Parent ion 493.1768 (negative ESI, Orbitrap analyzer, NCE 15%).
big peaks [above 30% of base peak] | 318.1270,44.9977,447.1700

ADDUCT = [M+HCOO]-
FORMULA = C21H28N4O5S
NEUTRAL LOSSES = CH2O2 (formic acid from the adduct) to 447.1700
SMILES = COC(=O)C(C)NC(=O)N1CCCN(C2=NS(=O)(=O)C(c3ccc(C)cc3)=C2C)CC1
NAME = METHYL N-({4-[4-METHYL-5-(4-METHYLPHENYL)-1,1-DIOXIDO-3-ISOTHIAZOLYL]-1,4-DIAZEPAN-1-YL}CARBONYL)ALANINATE
